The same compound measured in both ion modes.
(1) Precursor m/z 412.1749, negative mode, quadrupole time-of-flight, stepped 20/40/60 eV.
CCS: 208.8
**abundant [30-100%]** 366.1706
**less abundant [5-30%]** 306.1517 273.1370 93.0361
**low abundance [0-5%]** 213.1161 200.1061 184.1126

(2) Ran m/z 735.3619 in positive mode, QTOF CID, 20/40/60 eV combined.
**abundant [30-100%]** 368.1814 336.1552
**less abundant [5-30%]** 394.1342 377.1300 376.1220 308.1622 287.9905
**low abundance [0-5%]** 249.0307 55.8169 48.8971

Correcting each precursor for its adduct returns 367.1767 from 412.1749 as [M+HCOO]-, 367.1773 from 735.3619 as [2M+H]+.
Which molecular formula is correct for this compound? C22H25NO4. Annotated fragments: from the [M+HCOO]- precursor, 366.1706 C22H24NO4-; 306.1517 C20H20NO2-; 213.1161 C14H15NO-; 200.1061 C13H14NO-; 93.0361 C6H5O-. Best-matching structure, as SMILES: COC(=O)C1(NC(=O)c2ccc(COc3ccccc3)cc2)CCCCC1.
